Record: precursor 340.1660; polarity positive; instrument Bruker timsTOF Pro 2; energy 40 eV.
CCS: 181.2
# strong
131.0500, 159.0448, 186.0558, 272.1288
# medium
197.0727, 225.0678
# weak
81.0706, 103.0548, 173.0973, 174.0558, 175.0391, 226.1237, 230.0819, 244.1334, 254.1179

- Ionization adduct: [M+H]+
- What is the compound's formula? C19H21N3O3
- Report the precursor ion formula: C19H22N3O3+
- Enter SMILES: CC1CC(O)CCN1C(=O)c1oc2ccccc2c1Cn1cccn1
- Identified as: (2S,4S)-2-methyl-1-{3-[(1H-pyrazol-1-yl)methyl]-1-benzofuran-2-carbonyl}piperidin-4-ol
